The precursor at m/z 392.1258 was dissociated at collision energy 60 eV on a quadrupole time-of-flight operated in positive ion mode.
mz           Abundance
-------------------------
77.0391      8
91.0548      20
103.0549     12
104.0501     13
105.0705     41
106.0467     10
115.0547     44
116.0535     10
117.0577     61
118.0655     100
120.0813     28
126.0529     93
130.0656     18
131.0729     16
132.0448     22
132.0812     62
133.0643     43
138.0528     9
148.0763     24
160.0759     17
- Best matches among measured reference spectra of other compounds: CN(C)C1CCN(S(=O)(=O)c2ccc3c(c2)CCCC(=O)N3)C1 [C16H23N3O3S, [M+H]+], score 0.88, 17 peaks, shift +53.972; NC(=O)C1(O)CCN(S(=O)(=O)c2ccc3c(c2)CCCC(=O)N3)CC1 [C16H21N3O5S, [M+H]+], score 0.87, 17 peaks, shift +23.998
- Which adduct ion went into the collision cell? [M+H]+
- what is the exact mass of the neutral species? 391.1177
- Neutral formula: C16H20F3N3O3S
- Hydrogen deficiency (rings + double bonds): 7
- Present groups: lactam; tertiary amine; sulfonamide; benzene ring; piperazine; trifluoromethyl
- Please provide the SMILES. O=C1CCCc2cc(S(=O)(=O)N3CCN(CC(F)(F)F)CC3)ccc2N1
